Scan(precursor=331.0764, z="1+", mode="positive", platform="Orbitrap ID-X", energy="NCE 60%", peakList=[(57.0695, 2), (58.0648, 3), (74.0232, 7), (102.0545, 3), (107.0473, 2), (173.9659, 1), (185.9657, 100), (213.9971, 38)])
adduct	[M+H]+
formula	C12H19BrN4O2
smiles	CC(C)(C)OC(=O)NCCCNc1ncc(Br)cn1
